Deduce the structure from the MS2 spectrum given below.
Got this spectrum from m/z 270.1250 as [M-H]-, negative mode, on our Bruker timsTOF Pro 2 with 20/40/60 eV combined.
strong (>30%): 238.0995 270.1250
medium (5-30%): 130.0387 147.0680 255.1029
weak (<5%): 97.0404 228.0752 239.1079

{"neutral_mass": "271.1321", "fragments": "255.1029 C14H13N3O2-; 239.1079 C14H13N3O-; 238.0995 C14H12N3O-; 147.0680 C9H9NO-; 97.0404 C4H5N2O-", "formula": "C15H17N3O2", "rdbe": "9", "smiles": "COc1ccc2c(c1NC(=O)c1cc(C)n[nH]1)CCC2"}
